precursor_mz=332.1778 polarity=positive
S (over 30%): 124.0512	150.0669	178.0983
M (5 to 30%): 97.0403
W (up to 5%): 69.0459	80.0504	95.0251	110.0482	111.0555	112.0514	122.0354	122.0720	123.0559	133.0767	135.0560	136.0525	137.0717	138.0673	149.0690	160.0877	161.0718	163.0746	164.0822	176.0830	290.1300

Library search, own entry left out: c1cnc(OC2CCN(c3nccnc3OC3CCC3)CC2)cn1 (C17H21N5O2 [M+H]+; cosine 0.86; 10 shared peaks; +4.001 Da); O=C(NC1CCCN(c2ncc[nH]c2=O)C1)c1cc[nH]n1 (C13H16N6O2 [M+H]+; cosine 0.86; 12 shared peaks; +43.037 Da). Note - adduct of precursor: [M+H]+. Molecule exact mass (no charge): 331.1696. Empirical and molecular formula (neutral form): C18H22FN3O2. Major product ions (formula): 149.0690 C8H9N2O+. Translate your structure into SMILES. CC(C)Oc1nccnc1N1CCC(Oc2ccc(F)cc2)CC1. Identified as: 2-[4-(4-fluorophenoxy)piperidin-1-yl]-3-(propan-2-yloxy)pyrazine. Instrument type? Bruker timsTOF Pro 2. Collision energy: 40 eV. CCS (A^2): 182.4.
